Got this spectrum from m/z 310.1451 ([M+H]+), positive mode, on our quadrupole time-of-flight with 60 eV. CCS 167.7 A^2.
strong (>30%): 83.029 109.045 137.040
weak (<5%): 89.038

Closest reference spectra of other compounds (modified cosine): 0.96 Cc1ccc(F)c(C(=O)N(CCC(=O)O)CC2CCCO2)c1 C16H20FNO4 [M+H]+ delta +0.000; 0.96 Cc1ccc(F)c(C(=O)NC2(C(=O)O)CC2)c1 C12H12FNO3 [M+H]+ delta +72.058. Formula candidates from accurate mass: C16H20FNO4 (+0.6 ppm), C19H19NO3 (+4.3 ppm), C14H25F2NS2 (-5.9 ppm); 30 CHNOPSFCl formulas within 10 ppm. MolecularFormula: C16H20FNO4. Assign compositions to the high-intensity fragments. 137.040 C8H6FO+, 109.045 C7H6F+, 89.038 C7H5+. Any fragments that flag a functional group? 109.045 = fluorobenzyl. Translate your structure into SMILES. Cc1ccc(F)c(C(=O)N(CCC(=O)O)C2CCOCC2)c1.
